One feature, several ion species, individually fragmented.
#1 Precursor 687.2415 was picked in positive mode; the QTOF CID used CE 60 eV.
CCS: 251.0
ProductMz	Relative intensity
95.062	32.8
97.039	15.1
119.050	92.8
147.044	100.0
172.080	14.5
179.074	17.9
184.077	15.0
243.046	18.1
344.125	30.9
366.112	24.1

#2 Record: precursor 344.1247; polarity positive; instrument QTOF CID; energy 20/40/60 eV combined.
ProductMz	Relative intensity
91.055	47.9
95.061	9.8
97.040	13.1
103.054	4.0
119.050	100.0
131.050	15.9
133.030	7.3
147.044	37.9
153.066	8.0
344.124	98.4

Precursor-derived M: 343.1171 from 687.2415 as [2M+H]+; 343.1174 from 344.1247 as [M+H]+.
Elemental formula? C17H17N3O5
Exercise: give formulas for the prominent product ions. from the [M+H]+ precursor, 147.044 C9H7O2+; 131.050 C9H7O+; 119.050 C8H7O+; 97.040 C4H5N2O+; 91.055 C7H7+
Structure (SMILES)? Cc1noc(COC2CN(C(=O)C3Cc4ccccc4C(=O)O3)C2)n1
So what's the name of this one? 3-{3-[(3-methyl-1,2,4-oxadiazol-5-yl)methoxy]azetidine-1-carbonyl}-3,4-dihydro-1H-2-benzopyran-1-one
